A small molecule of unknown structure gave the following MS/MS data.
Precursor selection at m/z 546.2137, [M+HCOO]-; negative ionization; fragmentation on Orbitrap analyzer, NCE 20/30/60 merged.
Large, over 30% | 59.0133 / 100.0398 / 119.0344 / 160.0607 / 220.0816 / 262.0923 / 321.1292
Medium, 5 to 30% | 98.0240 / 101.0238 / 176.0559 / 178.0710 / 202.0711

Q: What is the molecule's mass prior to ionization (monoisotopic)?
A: 501.2170
Q: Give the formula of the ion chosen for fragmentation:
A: C19H36N3O15-
Q: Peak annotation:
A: 321.1292 C12H21N2O8-; 262.0923 C10H16NO7-; 220.0816 C8H14NO6-; 160.0607 C6H10NO4-; 119.0344 C4H7O4-; 101.0238 C4H5O3-; 100.0398 C4H6NO2-; 59.0133 C2H3O2-
Q: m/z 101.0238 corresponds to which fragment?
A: C4H5O3-
Q: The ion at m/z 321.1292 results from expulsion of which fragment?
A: C7H15NO7
Q: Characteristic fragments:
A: 59.0133 = acetate or sugar cross-ring ion
Q: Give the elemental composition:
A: C18H35N3O13
Q: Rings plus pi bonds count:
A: 3
Q: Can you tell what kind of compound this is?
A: Organic oxygen compounds > Organooxygen compounds > Carbohydrates and carbohydrate conjugates
Q: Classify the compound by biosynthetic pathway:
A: Carbohydrates; Polyols
Q: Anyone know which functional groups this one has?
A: alcohol, primary amine, glycoside
Q: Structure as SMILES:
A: OCC1OC(OC2C(CO)OC(OC3C(CO)OC(O)C(N)C3O)C(N)C2O)C(N)C(O)C1O
Q: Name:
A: D-Glucosaminide
Q: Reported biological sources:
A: Mycosphaerella pinodes
